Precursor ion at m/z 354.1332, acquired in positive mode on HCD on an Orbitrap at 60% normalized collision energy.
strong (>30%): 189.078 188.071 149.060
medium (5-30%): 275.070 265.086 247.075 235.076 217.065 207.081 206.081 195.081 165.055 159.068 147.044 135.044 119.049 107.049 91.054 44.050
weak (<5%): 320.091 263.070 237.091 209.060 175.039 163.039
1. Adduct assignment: [M]+
2. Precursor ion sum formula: C20H20NO5+
3. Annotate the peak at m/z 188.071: C11H10NO2+
4. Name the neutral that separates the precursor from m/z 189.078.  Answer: C9H9O3
5. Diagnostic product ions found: 135.044 = methylenedioxybenzyl or methoxybenzoyl, 107.049 = hydroxybenzyl, 91.054 = benzyl/tropylium
6. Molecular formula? C20H20NO5+
7. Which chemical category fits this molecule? Alkaloids and derivatives / Protoberberine alkaloids and derivatives
8. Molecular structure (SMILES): c12cc3c(cc1OCO2)C1(O)Cc2ccc4c(c2C[N+]1(C)CC3)OCO4
9. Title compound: Hydroprotopine
